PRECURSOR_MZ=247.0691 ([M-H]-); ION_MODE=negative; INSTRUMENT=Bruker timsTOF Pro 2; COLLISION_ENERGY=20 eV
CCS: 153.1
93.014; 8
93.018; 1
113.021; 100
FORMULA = C13H10F2N2O
NAME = 2,6-difluoro-N-(3-methylpyridin-4-yl)benzamide
SMILES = Cc1cnccc1NC(=O)c1c(F)cccc1F
